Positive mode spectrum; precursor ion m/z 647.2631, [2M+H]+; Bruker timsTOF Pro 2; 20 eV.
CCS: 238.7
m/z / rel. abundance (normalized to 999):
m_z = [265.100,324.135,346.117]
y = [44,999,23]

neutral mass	323.1270
formula	C18H17N3O3
smiles	CNC(=O)C(O)CNC(=O)c1ccccc1-c1ccccc1C#N
name	3-({2'-cyano-[1,1'-biphenyl]-2-yl}formamido)-2-hydroxy-N-methylpropanamide
